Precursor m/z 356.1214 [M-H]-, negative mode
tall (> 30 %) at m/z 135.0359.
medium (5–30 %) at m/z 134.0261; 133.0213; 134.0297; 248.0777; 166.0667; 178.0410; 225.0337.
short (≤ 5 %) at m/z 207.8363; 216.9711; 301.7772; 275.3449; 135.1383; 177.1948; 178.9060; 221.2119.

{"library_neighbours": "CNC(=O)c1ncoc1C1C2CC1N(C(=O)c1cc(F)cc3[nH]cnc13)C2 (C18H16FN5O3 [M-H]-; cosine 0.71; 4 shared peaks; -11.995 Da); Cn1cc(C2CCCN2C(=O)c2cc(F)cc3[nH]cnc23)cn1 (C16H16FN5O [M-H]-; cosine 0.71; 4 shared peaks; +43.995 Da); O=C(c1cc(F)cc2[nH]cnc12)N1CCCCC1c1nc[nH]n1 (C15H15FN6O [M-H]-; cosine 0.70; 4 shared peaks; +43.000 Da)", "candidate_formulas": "C19H17F2N3O2 (-0.6 ppm), C16H18F3N3O3 (-3.8 ppm), C9H18F3N9OS (-5.7 ppm); 74 CHNOPSFCl formulas within 10 ppm", "formula": "C19H17F2N3O2", "rdbe": "12", "smiles": "O=C(c1cc(F)cc2[nH]cnc12)N1CC(c2ccccc2)C(F)(CO)C1", "name": "[3-fluoro-1-(6-fluoro-1H-1,3-benzodiazole-4-carbonyl)-4-phenylpyrrolidin-3-yl]methanol", "instrument": "Bruker timsTOF Pro 2", "collision_energy": "60 eV", "ccs": "268.5"}
